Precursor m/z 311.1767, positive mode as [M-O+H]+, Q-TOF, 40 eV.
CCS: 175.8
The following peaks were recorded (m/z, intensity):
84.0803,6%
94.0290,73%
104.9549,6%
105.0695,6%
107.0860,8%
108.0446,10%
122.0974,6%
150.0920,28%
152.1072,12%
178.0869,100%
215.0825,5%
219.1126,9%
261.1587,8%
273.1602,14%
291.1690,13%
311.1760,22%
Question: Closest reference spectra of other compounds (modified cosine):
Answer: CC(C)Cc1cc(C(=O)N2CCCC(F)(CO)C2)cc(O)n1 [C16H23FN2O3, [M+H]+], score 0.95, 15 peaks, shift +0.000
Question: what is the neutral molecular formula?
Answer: C19H22N2O3
Question: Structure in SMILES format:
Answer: CCN(C(=O)C1CC(=O)N(Cc2ccco2)C1)c1ccccc1C
